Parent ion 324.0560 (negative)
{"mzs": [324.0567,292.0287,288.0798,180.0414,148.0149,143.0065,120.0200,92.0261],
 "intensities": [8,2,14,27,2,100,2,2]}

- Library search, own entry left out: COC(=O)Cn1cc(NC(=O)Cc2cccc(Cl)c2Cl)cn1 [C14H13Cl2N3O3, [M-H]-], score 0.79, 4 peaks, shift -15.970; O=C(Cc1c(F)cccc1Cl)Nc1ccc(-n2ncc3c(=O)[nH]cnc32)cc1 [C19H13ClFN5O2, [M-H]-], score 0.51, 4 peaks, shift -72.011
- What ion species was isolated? [M-H]-
- Neutral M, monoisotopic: 325.0629
- Possible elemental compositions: C13H5F2N9 (-1.0 ppm), C14H13ClFN3O3 (+1.0 ppm), C10H11F4N5OS (+3.8 ppm), C8H15ClF3N3O5 (-6.0 ppm), C9H19ClF3N3S2 (-8.7 ppm); 78 CHNOPSFCl formulas within 10 ppm
- From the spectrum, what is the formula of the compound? C14H13ClFN3O3
- Substructures: ester, amide, methoxy, benzene ring, pyrazole, aryl fluoride, aryl chloride
- Structure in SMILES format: COC(=O)Cn1cc(NC(=O)Cc2ccc(F)cc2Cl)cn1
- Instrument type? Bruker timsTOF Pro 2
- Energy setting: 20 eV
- Collision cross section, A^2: 178.3
